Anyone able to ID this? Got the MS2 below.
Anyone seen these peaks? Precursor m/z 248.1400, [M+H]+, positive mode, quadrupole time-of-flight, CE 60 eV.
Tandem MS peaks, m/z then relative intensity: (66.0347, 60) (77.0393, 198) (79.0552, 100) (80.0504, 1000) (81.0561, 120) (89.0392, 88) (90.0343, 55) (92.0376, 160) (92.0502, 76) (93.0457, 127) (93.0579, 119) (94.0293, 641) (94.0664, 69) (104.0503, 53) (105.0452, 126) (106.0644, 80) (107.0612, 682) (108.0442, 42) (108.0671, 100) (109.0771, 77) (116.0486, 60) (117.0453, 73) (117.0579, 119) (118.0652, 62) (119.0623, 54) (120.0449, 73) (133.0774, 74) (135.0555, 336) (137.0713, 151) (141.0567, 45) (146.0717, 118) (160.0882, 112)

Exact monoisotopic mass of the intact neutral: 247.1321. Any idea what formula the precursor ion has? C13H18N3O2+. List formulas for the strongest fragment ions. 137.0713 C7H9N2O+, 135.0555 C7H7N2O+, 107.0612 C6H7N2+, 94.0293 C5H4NO+, 93.0457 C5H5N2+, 92.0376 C5H4N2+, 80.0504 C5H6N+, 77.0393 C6H5+. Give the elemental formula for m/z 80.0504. C5H6N+. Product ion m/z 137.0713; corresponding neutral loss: C6H9NO. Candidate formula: C13H17N3O2. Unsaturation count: 7. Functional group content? amide; pyrimidine. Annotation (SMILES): Cc1ncc(C(=O)N(C2CC2)C2COC2)c(C)n1.
